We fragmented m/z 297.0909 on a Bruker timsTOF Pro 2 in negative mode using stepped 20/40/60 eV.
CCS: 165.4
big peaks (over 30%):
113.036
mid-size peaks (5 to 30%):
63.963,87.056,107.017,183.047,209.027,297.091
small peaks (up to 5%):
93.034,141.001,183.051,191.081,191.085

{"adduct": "[M-H]-", "formula": "C13H18N2O4S", "smiles": "CCCS(=O)(=O)c1ccccc1C(=O)NC(C)C(N)=O", "name": "2-{[2-(propane-1-sulfonyl)phenyl]formamido}propanamide"}
